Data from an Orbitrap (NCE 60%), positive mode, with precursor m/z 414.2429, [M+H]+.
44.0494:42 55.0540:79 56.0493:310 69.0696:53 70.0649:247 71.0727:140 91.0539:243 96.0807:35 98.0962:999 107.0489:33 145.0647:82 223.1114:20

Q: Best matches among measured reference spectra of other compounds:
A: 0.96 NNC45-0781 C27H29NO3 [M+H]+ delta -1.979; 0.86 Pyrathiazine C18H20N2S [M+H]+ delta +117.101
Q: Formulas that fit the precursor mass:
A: C28H31NO2 (+0.3 ppm), C19H37ClFNO5 (+2.9 ppm), C19H38Cl2FN3O (-4.8 ppm); 34 CHNOPSFCl formulas within 5 ppm
Q: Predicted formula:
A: C28H31NO2
Q: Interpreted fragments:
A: 98.0962 C6H12N+, 91.0539 C7H7+, 71.0727 C4H9N+, 70.0649 C4H8N+, 56.0493 C3H6N+
Q: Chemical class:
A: Naphthalenes / Phenylnaphthalenes
Q: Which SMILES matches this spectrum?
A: Oc1ccc2c(c1)CCC(c1ccccc1)C2c1ccc(OCCN2CCCC2)cc1
Q: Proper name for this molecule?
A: Lasofoxifene
